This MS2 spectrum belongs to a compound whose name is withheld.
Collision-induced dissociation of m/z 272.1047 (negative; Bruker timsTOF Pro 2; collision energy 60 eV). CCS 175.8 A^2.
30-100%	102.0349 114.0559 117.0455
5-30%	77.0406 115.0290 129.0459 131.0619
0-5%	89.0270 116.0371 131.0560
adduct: [M-H]-
formula: C14H15N3O3
smiles: O=C(O)C1CCN(C(=O)Cn2ncc3ccccc32)C1
name: 1-[2-(1H-indazol-1-yl)acetyl]pyrrolidine-3-carboxylic acid
